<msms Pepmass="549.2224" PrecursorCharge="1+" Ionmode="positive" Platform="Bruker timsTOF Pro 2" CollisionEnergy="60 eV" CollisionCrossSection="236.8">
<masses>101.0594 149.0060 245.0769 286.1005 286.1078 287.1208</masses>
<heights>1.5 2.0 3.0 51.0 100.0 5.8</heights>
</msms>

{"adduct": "[2M+Na]+", "formula": "C14H17NO4", "smiles": "CC1(O)CC(NC(=O)c2cccc3c2OCCO3)C1"}
